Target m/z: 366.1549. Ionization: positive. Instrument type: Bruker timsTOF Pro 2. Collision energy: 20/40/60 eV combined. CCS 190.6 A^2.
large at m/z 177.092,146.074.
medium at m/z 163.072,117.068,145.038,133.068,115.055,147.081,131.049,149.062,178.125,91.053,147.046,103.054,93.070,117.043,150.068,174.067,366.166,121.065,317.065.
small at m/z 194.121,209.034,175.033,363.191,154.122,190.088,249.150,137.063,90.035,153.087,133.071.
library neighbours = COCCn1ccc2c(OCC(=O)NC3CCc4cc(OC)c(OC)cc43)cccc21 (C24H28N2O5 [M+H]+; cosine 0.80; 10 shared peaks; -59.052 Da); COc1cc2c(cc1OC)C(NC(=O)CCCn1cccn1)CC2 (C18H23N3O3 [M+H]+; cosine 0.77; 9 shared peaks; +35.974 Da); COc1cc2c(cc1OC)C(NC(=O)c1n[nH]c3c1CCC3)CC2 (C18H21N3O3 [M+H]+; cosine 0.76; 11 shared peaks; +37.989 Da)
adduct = [M+H]+
neutral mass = 365.1488
candidate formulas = C10H25ClFN5O6 (-0.3 ppm), C19H19N5O3 (-3.2 ppm), C19H24FNO3S (+4.2 ppm), C14H27N3O4S2 (+9.1 ppm); 72 CHNOPSFCl formulas within 10 ppm
formula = C19H19N5O3
diagnostic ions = 121.065 = methoxybenzyl; 91.053 = benzyl/tropylium
smiles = COc1cc2c(cc1OC)CN(C(=O)c1ccccc1-n1cnnn1)CC2
name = 6,7-dimethoxy-2-[2-(1H-1,2,3,4-tetrazol-1-yl)benzoyl]-1,2,3,4-tetrahydroisoquinoline
